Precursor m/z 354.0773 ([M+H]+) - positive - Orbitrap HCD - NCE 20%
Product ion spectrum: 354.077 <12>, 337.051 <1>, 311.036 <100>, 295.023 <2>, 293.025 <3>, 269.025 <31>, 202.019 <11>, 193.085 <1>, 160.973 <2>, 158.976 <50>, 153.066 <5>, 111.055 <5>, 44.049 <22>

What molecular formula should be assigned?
C16H17Cl2N3O2
Proposed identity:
3-amino-N-{1-[(3,4-dichlorophenyl)methyl]-6-oxo-1,6-dihydropyridin-3-yl}butanamide
Report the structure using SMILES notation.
c1cc(NC(=O)CC(C)N)cn(Cc2ccc(Cl)c(Cl)c2)c1=O
